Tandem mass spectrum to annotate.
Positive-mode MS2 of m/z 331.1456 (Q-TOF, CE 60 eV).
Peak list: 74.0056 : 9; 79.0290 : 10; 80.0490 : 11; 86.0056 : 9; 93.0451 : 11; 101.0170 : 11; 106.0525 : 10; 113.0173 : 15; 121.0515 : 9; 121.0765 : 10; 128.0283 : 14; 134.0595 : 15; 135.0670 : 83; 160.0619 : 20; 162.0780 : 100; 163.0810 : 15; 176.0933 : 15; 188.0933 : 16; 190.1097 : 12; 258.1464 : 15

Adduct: [M+H]+
Formula: C14H18N8S
Groups: aniline nitrogen
Smiles: n12nc(N3CCCN(c4nc(C)ns4)CC3)ccc1nc(C)n2
